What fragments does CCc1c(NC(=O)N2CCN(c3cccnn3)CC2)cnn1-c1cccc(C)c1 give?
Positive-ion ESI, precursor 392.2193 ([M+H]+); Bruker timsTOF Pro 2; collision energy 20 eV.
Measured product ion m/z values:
High (over 30%) at m/z 165.114 / 228.114 / 392.220.
Mid (5 to 30%) at m/z 191.093.
Low (up to 5%) at m/z 122.072.
CCS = 191.9
